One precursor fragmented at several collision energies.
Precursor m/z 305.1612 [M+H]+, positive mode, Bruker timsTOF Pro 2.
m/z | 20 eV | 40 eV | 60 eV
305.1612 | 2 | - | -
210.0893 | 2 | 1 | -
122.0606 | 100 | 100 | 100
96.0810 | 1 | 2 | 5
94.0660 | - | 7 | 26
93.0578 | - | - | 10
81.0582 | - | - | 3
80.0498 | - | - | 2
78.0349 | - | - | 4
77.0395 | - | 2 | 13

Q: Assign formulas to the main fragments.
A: 122.0606 C7H8NO+; 94.0660 C6H8N+; 93.0578 C6H7N+; 77.0395 C6H5+
Q: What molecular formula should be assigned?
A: C15H20N4O3
Q: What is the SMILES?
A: Cc1ccn(C)c1C(=O)NCc1nnc(C2CCCOC2)o1
